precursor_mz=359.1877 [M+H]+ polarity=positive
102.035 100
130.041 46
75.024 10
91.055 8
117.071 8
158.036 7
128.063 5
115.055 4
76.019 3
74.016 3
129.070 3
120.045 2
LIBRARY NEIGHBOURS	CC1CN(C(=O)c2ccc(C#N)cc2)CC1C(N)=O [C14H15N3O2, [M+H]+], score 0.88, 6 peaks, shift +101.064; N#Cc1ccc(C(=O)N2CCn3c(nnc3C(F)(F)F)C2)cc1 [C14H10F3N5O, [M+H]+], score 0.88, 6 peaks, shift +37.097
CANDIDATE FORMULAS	C19H23FN4O2 (-0.2 ppm), C22H22N4O (+3.0 ppm), C21H26O5 (+6.7 ppm); 58 CHNOPSFCl formulas within 10 ppm
FORMULA	C22H22N4O
FRAGMENTS	130.041 C7H4N3+, 102.035 C7H4N+, 75.024 C6H3+
GROUPS	amide; benzene ring
SMILES	O=C(c1nnc2ccccc2n1)N1CC2(CCCCC2)C1c1ccccc1
INSTRUMENT	Bruker timsTOF Pro 2
COLLISION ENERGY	60 eV
CCS	188.6
